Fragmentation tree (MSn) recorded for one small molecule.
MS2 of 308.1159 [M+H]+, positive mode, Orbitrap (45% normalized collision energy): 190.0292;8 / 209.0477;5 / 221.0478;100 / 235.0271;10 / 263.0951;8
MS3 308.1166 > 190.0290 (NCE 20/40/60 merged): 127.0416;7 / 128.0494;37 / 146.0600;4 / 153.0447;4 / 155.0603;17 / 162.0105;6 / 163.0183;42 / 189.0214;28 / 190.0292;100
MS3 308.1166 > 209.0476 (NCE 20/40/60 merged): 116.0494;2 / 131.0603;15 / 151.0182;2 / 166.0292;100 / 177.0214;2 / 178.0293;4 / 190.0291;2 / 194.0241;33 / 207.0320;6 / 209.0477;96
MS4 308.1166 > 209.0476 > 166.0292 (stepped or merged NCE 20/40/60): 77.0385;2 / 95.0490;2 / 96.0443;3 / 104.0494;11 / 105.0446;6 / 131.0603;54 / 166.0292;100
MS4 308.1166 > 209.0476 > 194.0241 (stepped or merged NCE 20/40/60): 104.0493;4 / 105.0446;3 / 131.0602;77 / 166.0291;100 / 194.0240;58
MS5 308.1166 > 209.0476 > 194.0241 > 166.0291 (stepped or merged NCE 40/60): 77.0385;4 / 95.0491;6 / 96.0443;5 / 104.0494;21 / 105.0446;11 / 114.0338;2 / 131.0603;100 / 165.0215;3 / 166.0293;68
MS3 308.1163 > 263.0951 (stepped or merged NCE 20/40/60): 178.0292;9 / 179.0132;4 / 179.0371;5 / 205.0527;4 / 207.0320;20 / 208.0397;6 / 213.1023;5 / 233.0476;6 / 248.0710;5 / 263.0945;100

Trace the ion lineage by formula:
C15H19ClN3O2+ -(C5H9NO)-> C10H10ClN2O+ -(C2H3O)-> C8H7ClN2+
C15H19ClN3O2+ -(C5H9NO)-> C10H10ClN2O+ -(CH3)-> C9H7ClN2O+ -(CO)-> C8H7ClN2+
C15H19ClN3O2+ -(CH3NO)-> C14H16ClN2O+
Based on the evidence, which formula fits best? C15H18ClN3O2. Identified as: 3-[(3-chloro-6-methoxyquinolin-4-yl)amino]-2,2-dimethylpropanamide. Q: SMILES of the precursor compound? COc1ccc2ncc(Cl)c(NCC(C)(C)C(N)=O)c2c1.
